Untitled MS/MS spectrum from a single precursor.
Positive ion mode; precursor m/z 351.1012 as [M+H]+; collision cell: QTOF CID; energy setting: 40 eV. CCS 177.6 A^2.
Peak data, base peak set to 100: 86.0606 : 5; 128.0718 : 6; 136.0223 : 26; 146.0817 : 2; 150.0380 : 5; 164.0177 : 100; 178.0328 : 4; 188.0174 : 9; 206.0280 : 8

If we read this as [M+H]+, the neutral should be 351.1012 - 1.0073 = 350.0939 Da.
Candidate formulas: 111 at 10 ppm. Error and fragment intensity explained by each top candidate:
C14H12F2N6O3 +0.1 ppm, 100%
C10H17F3N2O8 +0.6 ppm, 100%
C16H18N2O5S +0.8 ppm, 100%
C11H13F3N6O4 -3.2 ppm, 100%
Fragment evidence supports C16H18N2O5S and C14H12F2N6O3 equally; accepted formula C16H18N2O5S at +0.8 ppm with RDBE 9.
Main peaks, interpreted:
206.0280 C10H8NO2S+, loss of C6H11NO3
188.0174 C10H6NOS+, loss of C6H13NO4
178.0328 C9H8NOS+, loss of C7H11NO4
164.0177 C8H6NOS+, loss of C8H13NO4
150.0380 C8H8NS+, loss of C8H11NO5
136.0223 C7H6NS+, loss of C9H13NO5
128.0718 C6H10NO2+, loss of C10H9NO3S
86.0606 C4H8NO+, loss of C12H11NO4S
Fragment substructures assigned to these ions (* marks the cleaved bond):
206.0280 *C(=O)CC1Sc2ccccc2NC1=O
178.0328 *CC1Sc2ccccc2NC1=O
164.0177 *C1Sc2ccccc2NC1=O
86.0606 *C1CN(*)CCO1
With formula C16H18N2O5S, the structure that explains the spectrum is O=C(O)CC1CN(C(=O)CC2Sc3ccccc3NC2=O)CCO1.
